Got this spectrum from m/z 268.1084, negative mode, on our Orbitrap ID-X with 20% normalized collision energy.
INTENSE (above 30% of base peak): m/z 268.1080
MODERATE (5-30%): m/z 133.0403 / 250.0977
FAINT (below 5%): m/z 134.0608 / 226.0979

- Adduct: [M-H]-
- Identify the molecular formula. C15H15N3O2
- SMILES: CC(=O)Nc1ccc(C(=O)Nc2ccccc2N)cc1
- What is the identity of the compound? Tacedinaline
